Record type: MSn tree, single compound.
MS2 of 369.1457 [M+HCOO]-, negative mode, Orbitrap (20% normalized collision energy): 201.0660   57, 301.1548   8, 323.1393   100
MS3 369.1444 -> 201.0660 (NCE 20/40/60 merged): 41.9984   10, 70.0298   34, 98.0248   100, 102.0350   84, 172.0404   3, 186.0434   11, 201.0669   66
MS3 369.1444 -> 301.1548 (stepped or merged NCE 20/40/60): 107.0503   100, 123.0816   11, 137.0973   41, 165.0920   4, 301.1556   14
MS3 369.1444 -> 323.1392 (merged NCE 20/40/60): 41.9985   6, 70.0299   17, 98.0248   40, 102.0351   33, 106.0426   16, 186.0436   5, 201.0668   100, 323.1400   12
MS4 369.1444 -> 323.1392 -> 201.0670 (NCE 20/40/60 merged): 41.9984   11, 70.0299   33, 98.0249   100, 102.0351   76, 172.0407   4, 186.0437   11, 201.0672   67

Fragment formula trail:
C20H21N2O5- -(C9H12O3)-> C11H9N2O2-
C20H21N2O5- -(CH2O2)-> C19H19N2O3- -(C8H10O)-> C11H9N2O2-
Q: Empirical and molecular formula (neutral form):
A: C19H20N2O3
Q: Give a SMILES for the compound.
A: COc1ccc(CC(C)(O)CNC(=O)c2cccc(C#N)c2)cc1
